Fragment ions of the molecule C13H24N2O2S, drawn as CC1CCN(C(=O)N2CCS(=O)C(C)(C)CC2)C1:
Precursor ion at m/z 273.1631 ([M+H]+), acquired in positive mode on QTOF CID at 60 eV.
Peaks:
0-5%: m/z 74.0249, 86.0963, 87.0272, 155.1170
5-30%: m/z 70.0294, 70.0658, 76.0216, 83.0494, 84.0818, 102.0008, 112.0759, 120.0106
30-100%: m/z 69.0706, 88.0220
